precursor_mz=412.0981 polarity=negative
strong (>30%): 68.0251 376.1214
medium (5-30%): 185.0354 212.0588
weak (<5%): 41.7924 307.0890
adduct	[M+Cl]-
formula	C20H16FN5O2
precursor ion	C20H16ClFN5O2-
fragments	376.1214 C20H15FN5O2-, 185.0354 C10H5N2O2-, 68.0251 C2H2N3-
rdbe	15
smiles	O=C(CCn1ccnn1)Nc1ccc(Oc2ccc(F)cc2)c2ccncc12
instrument	Orbitrap ID-X, MSn scans merged into one pseudo-MS2
collision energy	merged NCE 15/20/40/60
